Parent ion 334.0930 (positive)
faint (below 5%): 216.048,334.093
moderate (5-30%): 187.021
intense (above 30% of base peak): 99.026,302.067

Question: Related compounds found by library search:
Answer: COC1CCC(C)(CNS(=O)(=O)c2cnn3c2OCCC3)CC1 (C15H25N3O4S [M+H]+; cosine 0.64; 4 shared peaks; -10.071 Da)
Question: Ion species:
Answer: [M+H]+
Question: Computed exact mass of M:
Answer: 333.0857
Question: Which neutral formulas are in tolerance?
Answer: C17H19NO2S2 (0.0 ppm), C8H21FN5O2PS2 (-0.3 ppm), C10H22ClFN3O2PS (+4.3 ppm); 37 CHNOPSFCl formulas within 5 ppm
Question: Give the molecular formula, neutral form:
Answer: C17H19NO2S2
Question: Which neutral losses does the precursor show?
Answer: CH4O (methanol) to 302.067
Question: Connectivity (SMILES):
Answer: C(NC(=O)c1ccc(-c2ccsc2)cc1)C1(OC)CCSC1
Question: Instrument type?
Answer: Orbitrap ID-X
Question: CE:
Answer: NCE 20
